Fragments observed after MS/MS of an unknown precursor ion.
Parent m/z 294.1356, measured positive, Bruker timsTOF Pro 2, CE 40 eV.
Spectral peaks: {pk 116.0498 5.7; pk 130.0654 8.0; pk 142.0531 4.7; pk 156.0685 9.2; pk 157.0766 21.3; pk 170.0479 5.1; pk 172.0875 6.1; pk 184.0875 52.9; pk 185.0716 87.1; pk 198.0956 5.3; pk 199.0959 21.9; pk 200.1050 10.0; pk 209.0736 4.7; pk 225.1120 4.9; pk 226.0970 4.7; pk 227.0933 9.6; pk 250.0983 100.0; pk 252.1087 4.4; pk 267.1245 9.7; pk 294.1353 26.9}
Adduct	[M+H]+
Formula	C16H15N5O
Smiles	Cc1cc(Nc2ccc(Oc3ccc(C)nn3)cc2)ncn1
